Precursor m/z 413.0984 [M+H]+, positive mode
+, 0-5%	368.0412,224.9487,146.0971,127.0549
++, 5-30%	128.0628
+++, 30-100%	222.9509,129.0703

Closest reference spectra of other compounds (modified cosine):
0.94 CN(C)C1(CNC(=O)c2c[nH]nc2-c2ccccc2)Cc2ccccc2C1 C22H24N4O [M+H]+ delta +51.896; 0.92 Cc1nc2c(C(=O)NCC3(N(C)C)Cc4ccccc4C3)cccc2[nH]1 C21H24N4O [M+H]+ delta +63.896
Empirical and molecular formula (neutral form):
C20H21BrN4O
Major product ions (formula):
222.9509 C8H4BrN2O+, 129.0703 C10H9+, 128.0628 C10H8+
SMILES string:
CN(C)C1(CNC(=O)c2c[nH]c3ncc(Br)cc23)Cc2ccccc2C1
Identity:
5-bromo-N-{[2-(dimethylamino)-2,3-dihydro-1H-inden-2-yl]methyl}-1H-pyrrolo[2,3-b]pyridine-3-carboxamide
MS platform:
Bruker timsTOF Pro 2
Collision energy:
40 eV
CCS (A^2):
194.5
